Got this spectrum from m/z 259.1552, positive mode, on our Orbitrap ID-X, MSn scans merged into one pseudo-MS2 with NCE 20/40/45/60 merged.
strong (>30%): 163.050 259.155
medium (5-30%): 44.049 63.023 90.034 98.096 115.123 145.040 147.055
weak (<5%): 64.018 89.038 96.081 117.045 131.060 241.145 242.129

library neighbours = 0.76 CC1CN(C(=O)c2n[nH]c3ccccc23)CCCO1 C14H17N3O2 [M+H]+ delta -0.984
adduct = [M+H]+
formula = C14H18N4O
fragments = 145.040 C8H5N2O+, 98.096 C6H12N+, 44.049 C2H6N+
groups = amide; secondary amine; benzene ring; piperidine; pyrazole
smiles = O=C(NCC1CCCNC1)c1n[nH]c2ccccc12
